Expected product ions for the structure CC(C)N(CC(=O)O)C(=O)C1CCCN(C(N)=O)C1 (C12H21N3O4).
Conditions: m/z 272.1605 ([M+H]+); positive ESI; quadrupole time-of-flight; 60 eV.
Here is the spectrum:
#mz, Intensity
74.024, 8
82.065, 20
84.081, 100
92.050, 8
94.065, 13
110.060, 9
112.076, 17
139.087, 11
